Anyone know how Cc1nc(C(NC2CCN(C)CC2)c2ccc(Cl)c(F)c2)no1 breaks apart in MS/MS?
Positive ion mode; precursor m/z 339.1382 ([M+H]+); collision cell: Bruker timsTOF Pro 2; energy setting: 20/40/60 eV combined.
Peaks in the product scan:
70.0654	12
96.0812	5
98.0970	100
144.0451	2
153.9989	6
183.0123	5
183.9965	7
225.0228	8
255.1059	12
339.1387	65
